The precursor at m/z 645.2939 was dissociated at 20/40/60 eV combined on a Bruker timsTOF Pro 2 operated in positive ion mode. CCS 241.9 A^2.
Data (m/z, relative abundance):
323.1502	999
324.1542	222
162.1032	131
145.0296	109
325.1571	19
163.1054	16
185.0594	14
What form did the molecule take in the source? [2M+H]+. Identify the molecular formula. C18H18N4O2. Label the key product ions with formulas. 323.1502 C18H19N4O2+, 162.1032 C9H12N3+, 145.0296 C9H5O2+. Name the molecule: N-[(4,5-dicyclopropyl-4H-1,2,4-triazol-3-yl)methyl]-1-benzofuran-3-carboxamide. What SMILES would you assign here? O=C(NCc1nnc(C2CC2)n1C1CC1)c1coc2ccccc12.
